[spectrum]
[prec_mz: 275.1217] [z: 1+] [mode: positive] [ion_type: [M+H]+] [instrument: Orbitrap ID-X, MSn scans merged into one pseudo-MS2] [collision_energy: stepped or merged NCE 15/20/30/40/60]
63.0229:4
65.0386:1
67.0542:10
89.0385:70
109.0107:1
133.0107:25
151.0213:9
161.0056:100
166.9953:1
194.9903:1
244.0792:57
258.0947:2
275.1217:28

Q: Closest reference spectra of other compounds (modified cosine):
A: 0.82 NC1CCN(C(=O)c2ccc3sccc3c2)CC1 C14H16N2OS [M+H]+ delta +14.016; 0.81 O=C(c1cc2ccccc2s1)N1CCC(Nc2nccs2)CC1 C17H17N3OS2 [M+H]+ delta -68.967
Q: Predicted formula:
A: C15H18N2OS
Q: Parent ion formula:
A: C15H19N2OS+
Q: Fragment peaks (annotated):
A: 244.0792 C14H14NOS+, 161.0056 C9H5OS+, 133.0107 C8H5S+, 67.0542 C5H7+, 63.0229 C5H3+
Q: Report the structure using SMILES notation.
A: CN(C(=O)c1cc2ccccc2s1)C(CN)C1CC1
